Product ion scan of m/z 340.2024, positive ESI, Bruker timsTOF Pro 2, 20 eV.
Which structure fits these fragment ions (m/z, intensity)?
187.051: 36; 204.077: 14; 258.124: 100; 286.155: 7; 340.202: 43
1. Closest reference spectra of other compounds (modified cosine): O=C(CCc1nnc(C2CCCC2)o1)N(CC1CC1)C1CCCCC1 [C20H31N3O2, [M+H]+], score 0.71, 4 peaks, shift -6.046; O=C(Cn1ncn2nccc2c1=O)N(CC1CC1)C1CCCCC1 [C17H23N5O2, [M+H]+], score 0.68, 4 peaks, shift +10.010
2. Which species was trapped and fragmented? [M+H]+
3. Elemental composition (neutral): C20H25N3O2
4. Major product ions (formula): 258.124 C14H16N3O2+, 204.077 C10H10N3O2+, 187.051 C10H7N2O2+
5. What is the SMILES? Cc1nnc(-c2cccc(C(=O)N(CC3CC3)C3CCCCC3)c2)o1
6. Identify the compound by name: N-cyclohexyl-N-(cyclopropylmethyl)-3-(5-methyl-1,3,4-oxadiazol-2-yl)benzamide
